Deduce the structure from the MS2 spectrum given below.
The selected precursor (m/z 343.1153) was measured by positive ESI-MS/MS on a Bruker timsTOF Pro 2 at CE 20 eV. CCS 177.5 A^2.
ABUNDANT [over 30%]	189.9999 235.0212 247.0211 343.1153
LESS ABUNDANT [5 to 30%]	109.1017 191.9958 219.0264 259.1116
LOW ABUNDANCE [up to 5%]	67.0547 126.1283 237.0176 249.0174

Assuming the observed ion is [M+H]+, M is 343.1153 - 1.0073 = 342.1080 Da.
Elemental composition C15H22N2O3S2 (+2.5 ppm, RDBE 6), picked from 83 formulas within 10 ppm.
Top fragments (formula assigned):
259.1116 C11H19N2O3S+, loss of C4H4S
247.0211 C8H11N2O3S2+, loss of C7H12
237.0176 C10H9N2OS2+, loss of C5H14O2
189.9999 C6H8NO2S2+, loss of C9H15NO
109.1017 C8H13+, loss of C7H10N2O3S2
Assign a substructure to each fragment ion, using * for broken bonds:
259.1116 *S(=O)(=O)NC(C)C(=O)NCCC1=CCCCC1
247.0211 *CNC(=O)C(C)NS(=O)(=O)c1cccs1
189.9999 *C(C)NS(=O)(=O)c1cccs1
109.1017 *CCC1=CCCCC1
Our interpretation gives N-[2-(cyclohex-1-en-1-yl)ethyl]-2-(thiophene-2-sulfonamido)propanamide (C15H22N2O3S2): CC(NS(=O)(=O)c1cccs1)C(=O)NCCC1=CCCCC1
